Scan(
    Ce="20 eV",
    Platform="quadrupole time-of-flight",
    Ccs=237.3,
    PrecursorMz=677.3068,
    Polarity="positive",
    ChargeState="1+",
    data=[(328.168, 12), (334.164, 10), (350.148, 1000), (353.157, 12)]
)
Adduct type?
[2M+Na]+
Molecular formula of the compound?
C18H21N3O3
Assign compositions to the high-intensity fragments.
350.148 C18H21N3NaO3+
